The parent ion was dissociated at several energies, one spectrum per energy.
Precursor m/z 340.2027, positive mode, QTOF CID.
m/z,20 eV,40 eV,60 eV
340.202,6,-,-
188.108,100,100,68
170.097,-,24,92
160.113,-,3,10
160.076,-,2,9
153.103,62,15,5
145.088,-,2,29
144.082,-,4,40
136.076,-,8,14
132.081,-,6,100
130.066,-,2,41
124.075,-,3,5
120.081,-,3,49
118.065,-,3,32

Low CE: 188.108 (C12H14NO+) most intense. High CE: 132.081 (C9H10N+) most intense.
Precursor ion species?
[M+H]+
What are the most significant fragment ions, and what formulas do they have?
188.108 C12H14NO+; 170.097 C12H12N+; 153.103 C8H13N2O+; 145.088 C10H11N+; 144.082 C10H10N+; 136.076 C8H10NO+; 132.081 C9H10N+; 130.066 C9H8N+
Formula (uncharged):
C20H25N3O2
Which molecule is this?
1-[3-(1-{[(4,5,6,7-tetrahydro-1,2-benzoxazol-3-yl)methyl]amino}ethyl)phenyl]pyrrolidin-2-one
SMILES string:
CC(NCc1noc2c1CCCC2)c1cccc(N2CCCC2=O)c1
